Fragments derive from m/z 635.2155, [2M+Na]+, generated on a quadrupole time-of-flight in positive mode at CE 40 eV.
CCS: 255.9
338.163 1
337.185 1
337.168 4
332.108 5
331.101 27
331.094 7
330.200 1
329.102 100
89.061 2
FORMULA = C16H19ClN2O2
FRAGMENTS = 329.102 C16H19ClN2NaO2+
SMILES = CC1CN(C(=O)c2cc3cc(Cl)ccc3o2)CC1N(C)C
